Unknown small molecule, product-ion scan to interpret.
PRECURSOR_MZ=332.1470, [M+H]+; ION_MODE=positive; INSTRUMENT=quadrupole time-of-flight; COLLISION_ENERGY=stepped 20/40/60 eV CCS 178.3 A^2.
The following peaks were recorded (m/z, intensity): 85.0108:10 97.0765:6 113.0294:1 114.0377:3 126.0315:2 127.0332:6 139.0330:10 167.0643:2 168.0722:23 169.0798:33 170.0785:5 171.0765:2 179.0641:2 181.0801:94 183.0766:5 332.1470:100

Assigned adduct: [M+H]+. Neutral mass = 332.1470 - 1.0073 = 331.1397 Da.
48 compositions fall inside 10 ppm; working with C14H25N3O2S2 (+2.7 ppm; RDBE 4).
Product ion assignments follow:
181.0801 C9H13N2S+, loss of C5H13NO2S
169.0798 C8H13N2S+, loss of C6H13NO2S
168.0722 C8H12N2S+, loss of C6H14NO2S
139.0330 C6H7N2S+, loss of C8H19NO2S
127.0332 C5H7N2S+, loss of C9H19NO2S
85.0108 C4H5S+, loss of C10H21N3O2S
These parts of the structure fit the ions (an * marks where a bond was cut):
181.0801 *CCc1csc(N2CCCC2)n1
169.0798 *Cc1csc(N2CCCC2)n1
168.0722 *Cc1csc(N2CCCC2)n1
127.0332 *NCCc1csc(*)n1
With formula C14H25N3O2S2, the structure that explains the spectrum is O=S(=O)(CCC(C)C)NCCc1csc(N2CCCC2)n1.
